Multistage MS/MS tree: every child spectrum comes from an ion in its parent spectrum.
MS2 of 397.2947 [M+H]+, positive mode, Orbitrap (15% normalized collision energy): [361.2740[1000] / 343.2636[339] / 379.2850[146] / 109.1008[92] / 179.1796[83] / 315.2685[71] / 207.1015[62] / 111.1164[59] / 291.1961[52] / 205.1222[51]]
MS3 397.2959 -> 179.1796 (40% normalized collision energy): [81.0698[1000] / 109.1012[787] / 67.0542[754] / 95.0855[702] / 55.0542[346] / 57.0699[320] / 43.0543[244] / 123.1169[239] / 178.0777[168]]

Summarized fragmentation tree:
C23H41O5+ -(C10H18O5)-> C13H23+
Best-fit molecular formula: C23H40O5
Can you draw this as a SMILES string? C(=O)(O)C(=CC(C)=CC(C)CC(CO)CC(C)CC(C)CC)CC(C)C(=O)O
Name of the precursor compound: Radiclonic acid
